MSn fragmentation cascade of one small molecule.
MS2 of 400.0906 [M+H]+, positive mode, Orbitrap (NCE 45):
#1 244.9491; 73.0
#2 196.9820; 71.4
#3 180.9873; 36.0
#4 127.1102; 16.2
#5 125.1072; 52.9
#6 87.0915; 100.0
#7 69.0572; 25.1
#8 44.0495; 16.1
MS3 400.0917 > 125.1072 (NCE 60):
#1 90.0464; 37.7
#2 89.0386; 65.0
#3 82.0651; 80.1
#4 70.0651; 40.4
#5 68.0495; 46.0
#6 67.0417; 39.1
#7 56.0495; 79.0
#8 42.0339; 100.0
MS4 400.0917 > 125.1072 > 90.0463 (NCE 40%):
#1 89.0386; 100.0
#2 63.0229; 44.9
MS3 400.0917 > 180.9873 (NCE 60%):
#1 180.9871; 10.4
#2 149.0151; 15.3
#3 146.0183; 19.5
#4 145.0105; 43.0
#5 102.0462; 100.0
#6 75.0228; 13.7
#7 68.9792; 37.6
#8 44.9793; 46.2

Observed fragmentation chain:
C17H23ClN3O2S2+ -(C10H10ClNO2S2)-> C7H13N2+ -(H7N2)-> C7H6+
C17H23ClN3O2S2+ -(C8H17N3O2S)-> C9H6ClS+
Formula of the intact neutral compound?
C17H22ClN3O2S2
Structure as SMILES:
Cc1sc2ccc(Cl)cc2c1S(=O)(=O)N1CCC(N2CCNCC2)C1
Proper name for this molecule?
1-{1-[(5-chloro-2-methyl-1-benzothiophen-3-yl)sulfonyl]pyrrolidin-3-yl}piperazine
